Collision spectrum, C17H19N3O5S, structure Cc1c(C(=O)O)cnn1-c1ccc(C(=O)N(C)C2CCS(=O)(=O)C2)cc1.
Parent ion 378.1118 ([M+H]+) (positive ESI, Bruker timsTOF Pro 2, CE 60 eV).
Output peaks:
118.053 36
128.050 24
130.065 20
155.061 58
156.068 30
183.058 10
201.066 44
229.062 100
